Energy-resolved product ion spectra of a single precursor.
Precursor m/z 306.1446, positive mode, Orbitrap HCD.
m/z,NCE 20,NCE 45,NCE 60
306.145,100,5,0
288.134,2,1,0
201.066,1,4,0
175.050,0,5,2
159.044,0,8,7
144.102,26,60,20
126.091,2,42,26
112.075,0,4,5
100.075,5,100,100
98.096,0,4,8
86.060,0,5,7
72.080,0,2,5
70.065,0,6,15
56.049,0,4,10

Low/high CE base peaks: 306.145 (C15H20N3O4+) / 100.075 (C5H10NO+).
{"adduct": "[M+H]+", "fragments": "144.102 C7H14NO2+; 126.091 C7H12NO+; 100.075 C5H10NO+; 70.065 C4H8N+; 56.049 C3H6N+", "formula": "C15H19N3O4", "smiles": "o1cnnc1-c1ccc(OCC(O)CN2CCOCC2)cc1"}
